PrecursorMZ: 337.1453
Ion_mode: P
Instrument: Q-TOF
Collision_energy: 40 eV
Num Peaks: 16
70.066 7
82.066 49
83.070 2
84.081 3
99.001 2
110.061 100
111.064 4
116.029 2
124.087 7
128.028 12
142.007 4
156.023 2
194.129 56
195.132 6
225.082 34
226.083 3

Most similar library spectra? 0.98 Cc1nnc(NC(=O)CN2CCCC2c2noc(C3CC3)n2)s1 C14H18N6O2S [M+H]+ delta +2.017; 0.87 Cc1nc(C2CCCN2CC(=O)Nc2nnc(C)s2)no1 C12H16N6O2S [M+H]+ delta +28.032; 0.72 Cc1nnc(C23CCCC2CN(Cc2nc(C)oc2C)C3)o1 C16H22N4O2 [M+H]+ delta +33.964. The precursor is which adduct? [M+H]+. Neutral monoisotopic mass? 336.1368. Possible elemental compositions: C9H23F2N4O5P (+1.8 ppm), C15H26Cl2N2O2 (+2.6 ppm), C14H20N6O2S (+3.5 ppm); 59 CHNOPSFCl formulas within 10 ppm. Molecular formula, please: C14H20N6O2S. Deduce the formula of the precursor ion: C14H21N6O2S+. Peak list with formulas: 225.082 C9H13N4OS+; 194.129 C10H16N3O+; 142.007 C4H4N3OS+; 128.028 C4H6N3S+; 124.087 C6H10N3+; 110.061 C6H8NO+; 82.066 C5H8N+; 70.066 C4H8N+. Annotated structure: Cc1nnc(NC(=O)CN2CCCC2c2noc(C(C)C)n2)s1.
